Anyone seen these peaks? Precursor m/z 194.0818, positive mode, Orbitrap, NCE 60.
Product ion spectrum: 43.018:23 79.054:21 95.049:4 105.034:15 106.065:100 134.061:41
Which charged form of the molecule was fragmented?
[M+H]+
Neutral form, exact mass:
193.0739
The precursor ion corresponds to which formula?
C10H12NO3+
Note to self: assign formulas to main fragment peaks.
134.061 C8H8NO+; 106.065 C7H8N+; 105.034 C7H5O+; 79.054 C6H7+; 43.018 C2H3O+
Can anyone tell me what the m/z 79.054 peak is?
C6H7+
Precursor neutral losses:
C2H4O2 (acetic acid) to 134.061
Formula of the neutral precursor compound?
C10H11NO3
How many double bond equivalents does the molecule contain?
6
Which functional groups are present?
carboxylic acid; amide; benzene ring
Which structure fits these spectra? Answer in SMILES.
CC(=O)Nc1ccccc1CC(=O)O
Known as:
2-(2-acetamidophenyl)acetic acid
